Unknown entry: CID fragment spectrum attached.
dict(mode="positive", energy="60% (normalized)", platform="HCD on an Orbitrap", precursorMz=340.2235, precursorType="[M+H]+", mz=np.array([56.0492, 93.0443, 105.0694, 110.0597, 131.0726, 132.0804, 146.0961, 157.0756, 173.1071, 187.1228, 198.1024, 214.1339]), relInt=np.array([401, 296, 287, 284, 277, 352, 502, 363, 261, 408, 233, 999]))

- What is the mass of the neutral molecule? 339.2171
- Formula, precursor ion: C18H26N7+
- Identify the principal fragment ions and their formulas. 214.1339 C13H16N3+, 187.1228 C12H15N2+, 173.1071 C11H13N2+, 105.0694 C8H9+, 93.0443 C5H5N2+
- Assignment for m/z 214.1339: C13H16N3+
- Neutral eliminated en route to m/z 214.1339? C5H10N4
- Top-ranked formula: C18H25N7
- Double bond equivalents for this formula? 10
- Detected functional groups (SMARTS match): benzene ring; pyrazole
- Canonical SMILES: Cc1ccc(C)c(-n2ncc(NCc3nnnn3C(C)(C)C)c2C)c1
